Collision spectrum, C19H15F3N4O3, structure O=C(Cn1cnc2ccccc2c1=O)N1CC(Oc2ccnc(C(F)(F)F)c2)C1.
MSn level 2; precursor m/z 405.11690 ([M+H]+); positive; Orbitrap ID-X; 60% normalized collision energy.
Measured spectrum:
> 187.04996 12
> 177.06612 19
> 159.05531 100
> 130.02852 8
> 129.04457 50
